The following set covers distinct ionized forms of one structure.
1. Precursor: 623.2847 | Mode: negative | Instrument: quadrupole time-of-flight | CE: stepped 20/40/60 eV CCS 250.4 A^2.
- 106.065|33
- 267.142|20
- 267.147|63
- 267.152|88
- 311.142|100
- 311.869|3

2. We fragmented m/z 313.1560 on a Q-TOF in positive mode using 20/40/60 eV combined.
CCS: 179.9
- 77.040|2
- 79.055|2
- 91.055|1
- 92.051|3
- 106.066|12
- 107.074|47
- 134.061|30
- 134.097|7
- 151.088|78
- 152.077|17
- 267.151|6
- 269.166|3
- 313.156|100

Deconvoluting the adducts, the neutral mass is 312.1460 from 623.2847 as [2M-H]-, 312.1487 from 313.1560 as [M+H]+.
{"formula": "C18H20N2O3", "fragments": "from the [M+H]+ precursor, 151.088 C8H11N2O+; 134.097 C9H12N+; 134.061 C8H8NO+; 107.074 C7H9N+; 106.066 C7H8N+", "smiles": "c1ccccc1C(CC)(NC(=O)Cc1ccc(C)nc1)C(=O)O"}
